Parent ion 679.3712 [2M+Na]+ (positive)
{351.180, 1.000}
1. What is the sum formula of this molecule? C18H24N4O2
2. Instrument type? Bruker timsTOF Pro 2
3. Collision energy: 40 eV
4. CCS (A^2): 260.9
